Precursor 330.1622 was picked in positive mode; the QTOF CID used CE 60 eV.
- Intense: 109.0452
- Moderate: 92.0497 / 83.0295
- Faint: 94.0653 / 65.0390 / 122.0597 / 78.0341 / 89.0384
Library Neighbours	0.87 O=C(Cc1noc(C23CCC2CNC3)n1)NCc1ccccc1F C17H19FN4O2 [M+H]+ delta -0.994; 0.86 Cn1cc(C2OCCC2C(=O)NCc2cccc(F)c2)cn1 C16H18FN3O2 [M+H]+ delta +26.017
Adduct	[M+H]+
Neutral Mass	329.1540
Candidate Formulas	C18H20FN3O2 (+2.9 ppm), C18H23N3OS (-3.8 ppm), C15H21F6N (-8.8 ppm); 41 CHNOPSFCl formulas within 10 ppm
Formula	C18H20FN3O2
Precursor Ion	C18H21FN3O2+
Fragments	109.0452 C7H6F+, 94.0653 C6H8N+, 92.0497 C6H6N+
Smiles	C1(N(Cc2ccccc2F)C(=O)NCc2cccnc2OC)CC1
